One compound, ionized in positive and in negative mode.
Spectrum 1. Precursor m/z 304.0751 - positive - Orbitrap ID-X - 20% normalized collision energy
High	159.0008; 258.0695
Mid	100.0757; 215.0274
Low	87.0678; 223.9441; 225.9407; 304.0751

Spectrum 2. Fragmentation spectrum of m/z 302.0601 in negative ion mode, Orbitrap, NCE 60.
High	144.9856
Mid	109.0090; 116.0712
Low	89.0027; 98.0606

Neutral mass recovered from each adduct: 303.0678 from 304.0751 as [M+H]+; 303.0674 from 302.0601 as [M-H]-.
Q: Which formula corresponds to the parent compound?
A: C13H15ClFNO4
Q: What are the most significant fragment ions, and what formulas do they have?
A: from the [M-H]- precursor, 116.0712 C5H10NO2-, 109.0090 C6H2FO-, 98.0606 C5H8NO-, 89.0027 C6HO-
Q: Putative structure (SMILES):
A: CN(CCCC(=O)O)C(=O)COc1ccc(F)cc1Cl
